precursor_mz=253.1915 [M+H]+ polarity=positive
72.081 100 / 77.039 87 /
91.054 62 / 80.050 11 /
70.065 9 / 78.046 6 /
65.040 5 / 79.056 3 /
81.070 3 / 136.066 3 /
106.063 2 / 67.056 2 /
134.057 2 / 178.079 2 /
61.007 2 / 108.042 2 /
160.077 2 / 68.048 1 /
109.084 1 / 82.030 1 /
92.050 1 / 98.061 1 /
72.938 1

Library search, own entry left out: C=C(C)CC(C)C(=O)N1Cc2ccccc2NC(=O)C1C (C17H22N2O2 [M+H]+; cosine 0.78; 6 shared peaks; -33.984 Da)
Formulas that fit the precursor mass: C7H24N8S (-1.0 ppm), C14H24N2O2 (+1.8 ppm), C11H25FN2O3 (-2.8 ppm), C9H25ClN6 (+5.2 ppm), C7H21FN8O (+7.9 ppm)
Give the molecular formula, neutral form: C14H24N2O2
Predicted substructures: urea
Putative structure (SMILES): C(C)OC1CC(NC(=O)N(C)C2CC2)C12CCC2
Compound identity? 3-cyclopropyl-1-{3-ethoxyspiro[3.3]heptan-1-yl}-3-methylurea
Instrument: Bruker timsTOF Pro 2
Collision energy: 60 eV
Collision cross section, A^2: 157.8
